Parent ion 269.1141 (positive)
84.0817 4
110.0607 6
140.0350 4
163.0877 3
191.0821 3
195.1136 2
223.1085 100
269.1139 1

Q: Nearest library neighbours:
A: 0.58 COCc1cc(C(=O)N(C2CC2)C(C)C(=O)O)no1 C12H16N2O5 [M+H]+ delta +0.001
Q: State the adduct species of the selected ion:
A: [M+H]+
Q: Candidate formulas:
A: C8H12F4N6 (+3.2 ppm), C12H16N2O5 (+3.4 ppm), C15H21ClS (+5.9 ppm); 23 CHNOPSFCl formulas within 10 ppm
Q: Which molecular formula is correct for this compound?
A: C12H16N2O5
Q: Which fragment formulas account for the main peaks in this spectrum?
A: 223.1085 C11H15N2O3+, 163.0877 C9H11N2O+, 140.0350 C6H6NO3+, 110.0607 C6H8NO+, 84.0817 C5H10N+
Q: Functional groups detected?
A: carboxylic acid, amide, methoxy, piperidine
Q: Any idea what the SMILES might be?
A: COCc1cc(C(=O)N2CCCCC2C(=O)O)no1
Q: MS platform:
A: Bruker timsTOF Pro 2
Q: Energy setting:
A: 20 eV
Q: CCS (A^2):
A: 159.4
